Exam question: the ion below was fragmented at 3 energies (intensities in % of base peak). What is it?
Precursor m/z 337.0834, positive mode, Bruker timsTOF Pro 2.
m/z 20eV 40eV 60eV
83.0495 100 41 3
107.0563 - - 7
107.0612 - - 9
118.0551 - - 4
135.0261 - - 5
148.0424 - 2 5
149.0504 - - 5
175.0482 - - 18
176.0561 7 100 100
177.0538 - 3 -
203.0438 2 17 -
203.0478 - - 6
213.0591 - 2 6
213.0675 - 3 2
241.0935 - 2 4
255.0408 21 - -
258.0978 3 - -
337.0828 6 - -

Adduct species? [M+H]+
Identify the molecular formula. C13H15F3N2O3S
Give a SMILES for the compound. CS(=O)(=O)Nc1ccc(C(F)(F)F)cc1NC(=O)C1CCC1
